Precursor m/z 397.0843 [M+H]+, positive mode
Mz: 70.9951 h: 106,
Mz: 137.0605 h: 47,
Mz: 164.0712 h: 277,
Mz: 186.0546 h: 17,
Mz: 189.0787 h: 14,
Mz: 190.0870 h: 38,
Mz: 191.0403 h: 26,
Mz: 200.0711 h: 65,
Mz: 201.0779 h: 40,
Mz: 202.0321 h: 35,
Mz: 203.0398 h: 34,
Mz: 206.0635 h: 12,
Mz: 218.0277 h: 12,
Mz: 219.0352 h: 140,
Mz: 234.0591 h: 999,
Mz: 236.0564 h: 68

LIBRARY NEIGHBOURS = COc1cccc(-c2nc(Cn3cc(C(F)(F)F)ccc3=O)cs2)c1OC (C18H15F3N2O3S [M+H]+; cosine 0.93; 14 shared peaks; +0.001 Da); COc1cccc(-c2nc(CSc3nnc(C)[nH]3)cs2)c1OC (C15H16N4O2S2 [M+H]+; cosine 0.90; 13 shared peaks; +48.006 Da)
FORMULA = C18H15F3N2O3S
FRAGMENTS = 202.0321 C11H8NOS+
SMILES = COc1cccc(-c2nc(Cn3cccc(C(F)(F)F)c3=O)cs2)c1OC
NAME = 1-{[2-(2,3-dimethoxyphenyl)-1,3-thiazol-4-yl]methyl}-3-(trifluoromethyl)-1,2-dihydropyridin-2-one
INSTRUMENT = Bruker timsTOF Pro 2
COLLISION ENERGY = 40 eV
CCS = 182.0
